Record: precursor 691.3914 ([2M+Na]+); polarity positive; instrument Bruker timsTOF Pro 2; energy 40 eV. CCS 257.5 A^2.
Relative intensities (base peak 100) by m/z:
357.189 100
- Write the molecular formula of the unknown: C17H26N4O3
- Report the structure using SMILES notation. CC(OC1CCCC1)C(=O)N1CCCC(c2cc(C(N)=O)[nH]n2)C1
